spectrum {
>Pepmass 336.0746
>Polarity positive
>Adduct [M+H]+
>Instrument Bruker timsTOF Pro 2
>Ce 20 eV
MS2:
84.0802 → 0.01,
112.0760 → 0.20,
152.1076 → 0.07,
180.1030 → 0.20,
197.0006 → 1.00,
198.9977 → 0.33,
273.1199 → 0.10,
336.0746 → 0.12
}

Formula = C15H14ClN3O4
Groups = amide; benzene ring; pyrrolidine; aryl chloride
Smiles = Clc1cc(C(=O)N2CCCC2c2ncon2)cc2c1OCCO2
